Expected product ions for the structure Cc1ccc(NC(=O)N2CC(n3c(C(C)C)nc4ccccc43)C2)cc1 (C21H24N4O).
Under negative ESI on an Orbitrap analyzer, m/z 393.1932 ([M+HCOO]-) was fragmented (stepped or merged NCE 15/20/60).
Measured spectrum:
- abundant: 159.0919 [C10H11N2-],347.1872 [C21H23N4O-]
- less abundant: 44.9976
- low abundance: 41.9980 [CNO-],144.0685 [C9H8N2-]
